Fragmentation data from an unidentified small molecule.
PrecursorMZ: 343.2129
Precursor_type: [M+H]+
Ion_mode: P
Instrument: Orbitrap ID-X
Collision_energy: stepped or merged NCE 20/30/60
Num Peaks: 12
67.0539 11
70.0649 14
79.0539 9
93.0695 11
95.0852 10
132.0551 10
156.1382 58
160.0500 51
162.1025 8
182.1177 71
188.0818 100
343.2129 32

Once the [M+H]+ adduct is accounted for, M = 343.2129 - 1.0073 = 342.2056 Da.
5 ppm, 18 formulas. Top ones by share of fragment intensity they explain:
C19H26N4O2 +0.1 ppm, 100%
C10H28FN8O2P -0.2 ppm, 54%
C9H24F2N10O2 +1.3 ppm, 75%
C14H27ClN8 +2.6 ppm, 61%
C16H27FN4O3 -3.2 ppm, 54%
Formula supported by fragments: C19H26N4O2, +0.1 ppm, RDBE 9.
Peak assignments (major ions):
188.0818 C10H10N3O+, loss of C9H17NO
182.1177 C10H16NO2+, loss of C9H11N3
160.0500 C8H6N3O+, loss of C11H21NO
156.1382 C9H18NO+, loss of C10H9N3O
93.0695 C7H9+, loss of C12H18N4O2
70.0649 C4H8N+, loss of C15H19N3O2; pyrrolinium (proline/pyrrolidine immonium)
67.0539 C5H7+, loss of C14H20N4O2
Substructures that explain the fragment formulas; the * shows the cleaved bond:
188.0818 *C(=O)Nc1ccc2cnn(CC)c2c1
182.1177 *C(=O)N1CCCC1C1CCOCC1
160.0500 *C(=O)Nc1ccc2cnn(*)c2c1
156.1382 *N1CCCC1C1CCOCC1
In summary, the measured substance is CCn1ncc2ccc(NC(=O)N3CCCC3C3CCOCC3)cc21, of composition C19H26N4O2.
